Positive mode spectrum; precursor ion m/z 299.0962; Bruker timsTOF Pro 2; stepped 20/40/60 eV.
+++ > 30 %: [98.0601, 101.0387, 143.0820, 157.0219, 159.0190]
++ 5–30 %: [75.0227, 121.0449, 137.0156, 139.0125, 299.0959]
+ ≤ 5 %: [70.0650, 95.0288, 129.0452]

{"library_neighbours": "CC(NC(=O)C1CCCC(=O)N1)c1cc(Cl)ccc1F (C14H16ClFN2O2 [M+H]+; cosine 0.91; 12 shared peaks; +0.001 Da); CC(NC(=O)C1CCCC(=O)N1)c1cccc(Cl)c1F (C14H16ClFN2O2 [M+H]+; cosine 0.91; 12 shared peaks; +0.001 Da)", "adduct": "[M+H]+", "formula": "C14H16ClFN2O2", "fragments": "157.0219 C8H7ClF+, 143.0820 C6H11N2O2+, 101.0387 C8H5+", "name": "(2R)-N-[(1S)-1-(2-chloro-4-fluorophenyl)ethyl]-6-oxopiperidine-2-carboxamide", "smiles": "CC(NC(=O)C1CCCC(=O)N1)c1ccc(F)cc1Cl"}
